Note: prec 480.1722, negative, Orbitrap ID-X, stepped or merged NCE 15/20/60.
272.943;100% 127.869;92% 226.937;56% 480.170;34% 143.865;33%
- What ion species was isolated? [M+Cl]-
- Candidate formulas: C17H32N7O3PS (+0.7 ppm), C23H31N3O4S (-1.6 ppm), C29H26F3N (+2.4 ppm), C22H29FN5O2P (-3.3 ppm); 72 CHNOPSFCl formulas within 5 ppm
- Candidate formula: C23H31N3O4S
- Which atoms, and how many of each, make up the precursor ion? C23H31ClN3O4S-
- Can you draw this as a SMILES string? COc1ccc(CCC(=O)NCCCS(=O)(=O)N2CCN(c3ccccc3)CC2)cc1
